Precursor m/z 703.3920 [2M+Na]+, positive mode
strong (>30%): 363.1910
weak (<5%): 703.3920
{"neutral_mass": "340.2012", "formula": "C18H24N6O", "instrument": "Bruker timsTOF Pro 2", "collision_energy": "stepped 20/40/60 eV", "ccs": "249.8"}
